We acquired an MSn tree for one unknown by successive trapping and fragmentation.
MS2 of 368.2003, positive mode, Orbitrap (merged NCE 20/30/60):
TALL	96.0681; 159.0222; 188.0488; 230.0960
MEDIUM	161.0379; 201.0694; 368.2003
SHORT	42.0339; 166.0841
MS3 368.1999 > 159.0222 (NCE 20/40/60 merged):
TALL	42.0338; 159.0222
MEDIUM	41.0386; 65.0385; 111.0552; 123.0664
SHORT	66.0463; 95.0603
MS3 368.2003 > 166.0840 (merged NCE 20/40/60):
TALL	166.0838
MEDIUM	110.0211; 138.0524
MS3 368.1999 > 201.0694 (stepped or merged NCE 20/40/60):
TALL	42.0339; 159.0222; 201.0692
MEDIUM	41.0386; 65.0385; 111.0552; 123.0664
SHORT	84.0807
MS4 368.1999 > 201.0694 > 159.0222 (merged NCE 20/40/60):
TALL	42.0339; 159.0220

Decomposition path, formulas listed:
C18H30N3O3S+ -(C13H23NO)-> C5H7N2O2S+
C18H30N3O3S+ -(C10H17NO)-> C8H13N2O2S+ -(C3H6)-> C5H7N2O2S+
{"adduct": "[M+H]+", "formula": "C18H29N3O3S", "smiles": "O1CCC2(CC1)CN(S(=O)(=O)c1c(C)nn(C(C)C)c1C)C2C1CC1"}
